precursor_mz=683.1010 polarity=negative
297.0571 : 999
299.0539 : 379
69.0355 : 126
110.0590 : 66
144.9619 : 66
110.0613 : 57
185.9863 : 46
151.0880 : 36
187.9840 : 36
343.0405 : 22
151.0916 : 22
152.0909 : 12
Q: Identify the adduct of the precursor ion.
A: [2M-H]-
Q: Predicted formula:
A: C15H16Cl2N2O3
Q: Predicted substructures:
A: carboxylic acid; tertiary amine; benzene ring; aryl chloride
Q: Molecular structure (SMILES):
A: Cc1noc(C)c1CN(C)C(C(=O)O)c1ccc(Cl)cc1Cl
Q: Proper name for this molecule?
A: 2-(2,4-dichlorophenyl)-2-{[(3,5-dimethyl-1,2-oxazol-4-yl)methyl](methyl)amino}acetic acid
Q: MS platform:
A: Bruker timsTOF Pro 2
Q: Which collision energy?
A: stepped 20/40/60 eV
Q: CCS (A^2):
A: 252.6
